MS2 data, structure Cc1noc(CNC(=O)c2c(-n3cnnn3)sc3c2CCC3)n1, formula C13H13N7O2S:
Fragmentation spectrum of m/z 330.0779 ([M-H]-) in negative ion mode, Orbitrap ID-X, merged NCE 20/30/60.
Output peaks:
m/e: 41.014,41.998,96.020,164.017,189.012,191.028,206.038,218.038,245.025,245.050,246.033,302.071
abundance: 27,24,16,29,9,100,81,11,23,21,19,53
ann: CHN2-,CNO-,C3H2N3O-,C8H6NOS-,-,-,C9H8N3OS-,C10H8N3OS-,-,-,C11H8N3O2S-,-
